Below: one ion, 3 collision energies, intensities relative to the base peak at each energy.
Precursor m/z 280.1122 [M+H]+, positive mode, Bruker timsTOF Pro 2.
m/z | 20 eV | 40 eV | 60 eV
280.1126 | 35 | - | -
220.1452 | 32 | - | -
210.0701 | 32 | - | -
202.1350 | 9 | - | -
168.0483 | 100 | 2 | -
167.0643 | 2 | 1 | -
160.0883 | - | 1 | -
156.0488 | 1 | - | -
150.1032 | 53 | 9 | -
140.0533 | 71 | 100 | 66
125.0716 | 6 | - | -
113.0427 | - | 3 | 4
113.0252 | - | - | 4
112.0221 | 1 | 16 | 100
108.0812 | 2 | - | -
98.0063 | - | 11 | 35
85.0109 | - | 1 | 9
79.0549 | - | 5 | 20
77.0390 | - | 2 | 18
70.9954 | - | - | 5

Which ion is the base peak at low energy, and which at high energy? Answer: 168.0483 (C8H10NOS+) and 112.0221 (C5H6NS+), respectively.
Write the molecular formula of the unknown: C13H17N3O2S. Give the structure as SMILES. CC(C)c1nc(Cn2c3c(sc2=O)CCCC3)no1.
